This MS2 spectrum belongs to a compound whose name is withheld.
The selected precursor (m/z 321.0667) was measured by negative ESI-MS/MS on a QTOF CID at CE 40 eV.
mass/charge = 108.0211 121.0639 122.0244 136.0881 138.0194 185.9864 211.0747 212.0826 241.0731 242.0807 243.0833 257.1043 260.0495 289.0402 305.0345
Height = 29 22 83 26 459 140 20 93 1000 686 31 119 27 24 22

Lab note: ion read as [M-H]-, so M = 321.0667 + 1.0073 = 322.0740 Da.
Candidates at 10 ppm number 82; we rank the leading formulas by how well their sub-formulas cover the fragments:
C13H14N4O4S +1.2 ppm, 98%
C9H21F2N2O2PS2 -3.2 ppm, 86%
C12H12FN6O2P -1.1 ppm, 76%
Fragment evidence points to C13H14N4O4S; deviation +1.2 ppm, 9 rings plus double bonds.
How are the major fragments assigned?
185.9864 C6H4NO4S-, loss of C7H9N3
122.0244 C6H4NO2-, loss of C7H9N3O2S
Solution: N-[6-(dimethylamino)pyridin-3-yl]-4-nitrobenzene-1-sulfonamide (C13H14N4O4S), SMILES CN(C)c1ccc(NS(=O)(=O)c2ccc([N+](=O)[O-])cc2)cn1.
